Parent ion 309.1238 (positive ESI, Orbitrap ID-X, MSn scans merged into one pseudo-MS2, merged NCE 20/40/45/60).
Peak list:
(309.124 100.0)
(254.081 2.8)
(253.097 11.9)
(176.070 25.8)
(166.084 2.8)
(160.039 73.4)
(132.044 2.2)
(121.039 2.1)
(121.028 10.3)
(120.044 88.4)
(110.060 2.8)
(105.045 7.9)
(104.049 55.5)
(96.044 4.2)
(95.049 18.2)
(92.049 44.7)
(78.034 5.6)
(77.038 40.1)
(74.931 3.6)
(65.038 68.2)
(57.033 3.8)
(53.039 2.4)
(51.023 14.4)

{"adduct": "[M+H]+", "formula": "C18H16N2O3", "fragments": "160.039 C9H6NO2+, 120.044 C7H6NO+, 104.049 C7H6N+", "smiles": "CCC(=O)Nc1ccc(-c2nc3c(C)cccc3c(=O)o2)cc1", "name": "N-[4-(8-methyl-4-oxo-4H-3,1-benzoxazin-2-yl)phenyl]propanamide"}
